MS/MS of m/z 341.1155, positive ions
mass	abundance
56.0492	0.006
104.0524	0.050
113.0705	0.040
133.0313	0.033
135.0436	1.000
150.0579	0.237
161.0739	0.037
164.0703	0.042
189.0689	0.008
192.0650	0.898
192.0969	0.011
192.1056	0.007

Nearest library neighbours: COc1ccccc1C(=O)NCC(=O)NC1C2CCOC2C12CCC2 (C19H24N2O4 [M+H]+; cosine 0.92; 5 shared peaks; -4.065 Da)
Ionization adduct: [M+H]+
What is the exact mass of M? 340.1093
Formula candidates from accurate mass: C18H16F4O2 (-1.2 ppm), C15H20N2O5S (-3.1 ppm), C9H19F3N2O8 (-3.3 ppm), C11H22ClN4O4P (+4.4 ppm); 42 CHNOPSFCl formulas within 5 ppm
Candidate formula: C15H20N2O5S
Formula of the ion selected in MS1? C15H21N2O5S+
Annotate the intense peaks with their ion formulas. 192.0650 C10H10NO3+; 164.0703 C9H10NO2+; 161.0739 C6H13N2OS+; 150.0579 C5H12NO2S+; 135.0436 C8H7O2+; 133.0313 C5H9O2S+; 113.0705 C5H9N2O+; 104.0524 C4H10NS+
What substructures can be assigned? carboxylic acid, amide, methoxy, thioether, benzene ring
What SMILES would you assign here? COc1ccc(C(=O)NCC(=O)NC(CCSC)C(=O)O)cc1
Instrument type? Orbitrap ID-X
Which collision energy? NCE 20%
